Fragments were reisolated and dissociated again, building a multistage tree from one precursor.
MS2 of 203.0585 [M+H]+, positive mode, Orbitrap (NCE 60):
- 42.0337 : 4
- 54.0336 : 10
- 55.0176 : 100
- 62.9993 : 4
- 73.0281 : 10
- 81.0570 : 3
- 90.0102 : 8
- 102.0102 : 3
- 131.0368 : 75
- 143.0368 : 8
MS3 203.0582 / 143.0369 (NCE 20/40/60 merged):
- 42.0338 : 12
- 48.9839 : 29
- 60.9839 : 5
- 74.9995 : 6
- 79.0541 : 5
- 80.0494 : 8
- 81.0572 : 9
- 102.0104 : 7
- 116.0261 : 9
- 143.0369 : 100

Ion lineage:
C8H12ClN2O2+, minus C2H4O2 gives C6H8ClN2+
1. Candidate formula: C8H11ClN2O2
2. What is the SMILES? Cc1nn(CCC(=O)O)c(C)c1Cl
